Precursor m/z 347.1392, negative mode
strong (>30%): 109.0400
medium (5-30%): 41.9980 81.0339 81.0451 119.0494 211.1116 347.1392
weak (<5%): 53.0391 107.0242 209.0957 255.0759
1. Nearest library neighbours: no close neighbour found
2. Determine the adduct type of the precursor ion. [M-H]-
3. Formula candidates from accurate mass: C12H26ClFN2O6 (+0.4 ppm), C8H23Cl2FN10 (-1.0 ppm), C21H20N2O3 (-2.6 ppm); 33 CHNOPSFCl formulas within 5 ppm
4. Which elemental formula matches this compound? C21H20N2O3
5. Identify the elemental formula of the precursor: C21H19N2O3-
6. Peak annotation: 211.1116 C15H15O-, 119.0494 C8H7O-, 109.0400 C5H5N2O-, 81.0451 C4H5N2-, 41.9980 CNO-
7. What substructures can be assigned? amide, alcohol, benzene ring, furan
8. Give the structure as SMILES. Cc1ccc(C(O)(C(=O)NN=Cc2ccco2)c2ccc(C)cc2)cc1
9. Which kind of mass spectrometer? Orbitrap ID-X
10. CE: NCE 30%
